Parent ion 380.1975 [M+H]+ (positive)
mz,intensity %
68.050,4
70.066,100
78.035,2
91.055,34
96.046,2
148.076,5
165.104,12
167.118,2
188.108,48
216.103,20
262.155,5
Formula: C22H25N3O3. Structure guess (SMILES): O=C(C1CCCN1C(=O)Cc1ccccc1)N1CCC(Oc2ccccn2)C1. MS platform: Bruker timsTOF Pro 2. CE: 40 eV. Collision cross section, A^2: 182.1.
